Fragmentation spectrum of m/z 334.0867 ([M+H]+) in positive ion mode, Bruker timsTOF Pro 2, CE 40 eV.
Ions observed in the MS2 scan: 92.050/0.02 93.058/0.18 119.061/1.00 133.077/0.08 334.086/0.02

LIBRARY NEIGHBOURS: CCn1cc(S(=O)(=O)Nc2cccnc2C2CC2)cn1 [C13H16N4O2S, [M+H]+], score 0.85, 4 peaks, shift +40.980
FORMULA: C15H15N3O4S
PRECURSOR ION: C15H16N3O4S+
FRAGMENTS: 133.077 C8H9N2+, 119.061 C7H7N2+, 93.058 C6H7N+
SMILES: COC(=O)c1ccc(S(=O)(=O)N2c3ccncc3CC2C)cn1
